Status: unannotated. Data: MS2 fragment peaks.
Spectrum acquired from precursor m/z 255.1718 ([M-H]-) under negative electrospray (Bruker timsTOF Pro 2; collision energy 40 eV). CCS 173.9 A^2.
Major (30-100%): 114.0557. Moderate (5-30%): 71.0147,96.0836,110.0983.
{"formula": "C13H24N2O3", "smiles": "N(C)(CC(=O)N1C(C)CCCC1C)C(C)C(=O)O"}
